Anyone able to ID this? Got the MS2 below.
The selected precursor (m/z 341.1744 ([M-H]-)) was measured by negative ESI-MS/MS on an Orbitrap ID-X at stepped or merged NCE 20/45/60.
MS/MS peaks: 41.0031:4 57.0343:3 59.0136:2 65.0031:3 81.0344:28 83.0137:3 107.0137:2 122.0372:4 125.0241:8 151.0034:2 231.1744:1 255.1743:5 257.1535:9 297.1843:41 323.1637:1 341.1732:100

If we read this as [M-H]-, the neutral should be 341.1744 + 1.0073 = 342.1817 Da.
The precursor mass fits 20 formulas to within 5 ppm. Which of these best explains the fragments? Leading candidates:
C14H23FN6O3 +0.3 ppm, 98%
C15H27N4O3P -1.2 ppm, 98%
C16H27ClN4O2 -1.7 ppm, 98%
C11H24F2N6O4 -3.0 ppm, 87%
C21H26O4 -4.2 ppm, 100%
m/z 151.0034 -> C7H3O4- (from C21H26O4); no match within C14H23FN6O3.
Going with C21H26O4 here - most fragments fit it, -4.2 ppm off, RDBE 9.
Going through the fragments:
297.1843 C20H25O2-, loss of CO2
125.0241 C6H5O3-, loss of C15H20O
122.0372 C7H6O2-, loss of C14H19O2
81.0344 C5H5O-, loss of C16H20O3
57.0343 C3H5O-, loss of C18H20O3
41.0031 C2HO-, loss of C19H24O3
Our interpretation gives 9-phenyl-1-(2,4,6-trihydroxyphenyl)nonan-1-one (C21H26O4): O=C(CCCCCCCCc1ccccc1)c1c(O)cc(O)cc1O
Where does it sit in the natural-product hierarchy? Polyketides > Phloroglucinols
Source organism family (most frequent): Myristicaceae
